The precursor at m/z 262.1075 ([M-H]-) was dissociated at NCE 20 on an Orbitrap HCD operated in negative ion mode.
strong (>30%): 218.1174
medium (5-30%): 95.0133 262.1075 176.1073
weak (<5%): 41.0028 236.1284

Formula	C14H17NO4
Smiles	O=C(O)c1ccc(C(=O)N2CC3CCCCC3C2)o1
